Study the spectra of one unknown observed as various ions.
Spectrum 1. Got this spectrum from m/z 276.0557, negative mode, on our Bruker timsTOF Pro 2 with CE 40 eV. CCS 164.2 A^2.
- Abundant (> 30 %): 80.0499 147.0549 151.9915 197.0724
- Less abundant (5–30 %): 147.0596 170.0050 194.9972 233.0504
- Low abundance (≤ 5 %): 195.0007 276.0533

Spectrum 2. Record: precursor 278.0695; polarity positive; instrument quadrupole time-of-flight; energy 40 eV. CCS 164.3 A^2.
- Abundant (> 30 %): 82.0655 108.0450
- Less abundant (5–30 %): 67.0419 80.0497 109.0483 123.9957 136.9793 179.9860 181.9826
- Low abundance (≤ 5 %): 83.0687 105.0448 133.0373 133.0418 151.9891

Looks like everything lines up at 277.0630 from 276.0557 as [M-H]-; 277.0622 from 278.0695 as [M+H]+ neutral.
Formula: C13H12ClN3O2
Fragments: from the [M+H]+ precursor, 179.9860 C8H3ClNO2+, 108.0450 C6H6NO+, 82.0655 C5H8N+, 80.0497 C5H6N+, 67.0419 C4H5N+
Name: N-(3-carbamoyl-4-chlorophenyl)-1-methyl-1H-pyrrole-2-carboxamide
Smiles: Cn1cccc1C(=O)Nc1ccc(Cl)c(C(N)=O)c1
